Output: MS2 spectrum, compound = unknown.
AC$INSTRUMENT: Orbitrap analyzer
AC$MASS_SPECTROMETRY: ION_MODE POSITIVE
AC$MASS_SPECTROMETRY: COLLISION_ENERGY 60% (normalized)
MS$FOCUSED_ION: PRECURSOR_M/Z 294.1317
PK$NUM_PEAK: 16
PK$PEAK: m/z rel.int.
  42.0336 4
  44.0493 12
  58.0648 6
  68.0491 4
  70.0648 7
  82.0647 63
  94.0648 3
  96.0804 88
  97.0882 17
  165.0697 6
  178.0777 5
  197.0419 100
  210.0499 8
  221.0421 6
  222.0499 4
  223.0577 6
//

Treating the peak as [M+H]+ leaves a neutral of 294.1317 - 1.0073 = 293.1244 Da.
Candidates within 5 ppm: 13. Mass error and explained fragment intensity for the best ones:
C13H18F3NO3 +1.9 ppm, 44%
C19H19NS +2.1 ppm, 47%
C11H20F5NS +2.6 ppm, 43%
C11H15N7O3 +2.7 ppm, 44%
C9H17F2N7S +3.4 ppm, 45%
Rather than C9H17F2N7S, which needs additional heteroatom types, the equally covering C19H19NS is selected (+2.1 ppm, RDBE 11).
Product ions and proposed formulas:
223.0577 C15H11S+, loss of C4H9N
221.0421 C15H9S+, loss of C4H11N
210.0499 C14H10S+, loss of C5H10N
197.0419 C13H9S+, loss of C6H11N
97.0882 C6H11N+, loss of C13H9S
96.0804 C6H10N+, loss of C13H10S
82.0647 C5H8N+, loss of C14H12S
70.0648 C4H8N+, loss of C15H12S
44.0493 C2H6N+, loss of C17H14S
Each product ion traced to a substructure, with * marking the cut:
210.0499 *C(*)=C1c2ccccc2Sc2ccccc21
82.0647 *CCN(C)CC*
Verdict: pimethixene, formula C19H19NS, SMILES CN1CCC(=C2c3ccccc3Sc3ccccc32)CC1.
Class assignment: Benzothiopyrans / 1-benzothiopyrans
